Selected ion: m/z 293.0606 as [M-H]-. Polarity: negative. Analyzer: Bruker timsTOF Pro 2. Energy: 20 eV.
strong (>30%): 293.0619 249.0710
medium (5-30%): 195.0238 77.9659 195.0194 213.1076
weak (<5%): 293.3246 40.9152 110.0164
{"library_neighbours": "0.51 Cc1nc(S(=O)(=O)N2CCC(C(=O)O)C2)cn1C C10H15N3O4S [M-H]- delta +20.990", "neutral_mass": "294.0674", "candidate_formulas": "C13H14N2O4S (+1.5 ppm), C19H9F3 (+7.6 ppm), C9H7F5N6 (+9.0 ppm); 58 CHNOPSFCl formulas within 10 ppm", "formula": "C13H14N2O4S", "fragments": "249.0710 C12H13N2O2S-, 195.0238 C8H7N2O2S-, 77.9659 NO2S-", "neutral_losses": "CO2 (carbon dioxide) to 249.0710", "smiles": "O=C(O)C1CCN(S(=O)(=O)c2c[nH]c3ccccc23)C1", "name": "1-(1H-indole-3-sulfonyl)pyrrolidine-3-carboxylic acid"}
